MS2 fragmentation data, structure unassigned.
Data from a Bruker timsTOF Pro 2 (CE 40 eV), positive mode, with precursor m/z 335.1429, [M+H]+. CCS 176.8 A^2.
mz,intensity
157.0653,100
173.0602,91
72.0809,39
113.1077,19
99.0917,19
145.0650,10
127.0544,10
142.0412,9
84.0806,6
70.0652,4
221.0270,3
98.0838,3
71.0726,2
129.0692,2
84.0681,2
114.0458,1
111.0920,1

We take [M+H]+, so the intact neutral weighs 335.1429 - 1.0073 = 334.1356 Da.
Mass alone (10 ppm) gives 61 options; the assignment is C17H22N2O3S, error +1.5 ppm, RDBE 8.
Product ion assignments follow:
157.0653 C11H9O+, loss of C6H14N2O2S
145.0650 C10H9O+, loss of C7H14N2O2S
142.0412 C10H6O+, loss of C7H17N2O2S
127.0544 C10H7+, loss of C7H16N2O3S
113.1077 C6H13N2+, loss of C11H10O3S
99.0917 C5H11N2+, loss of C12H12O3S
84.0806 C5H10N+, loss of C12H13NO3S
72.0809 C4H10N+, loss of C13H13NO3S
70.0652 C4H8N+, loss of C13H15NO3S
Each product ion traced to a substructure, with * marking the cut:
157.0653 *c1ccc(OC)c2ccccc12
145.0650 *Oc1ccc(*)c2ccccc12
142.0412 *Oc1ccc(*)c2ccccc12
127.0544 *c1ccc(*)c2ccccc12
Final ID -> CCN1CCN(S(=O)(=O)c2ccc(OC)c3ccccc23)CC1 | C17H22N2O3S
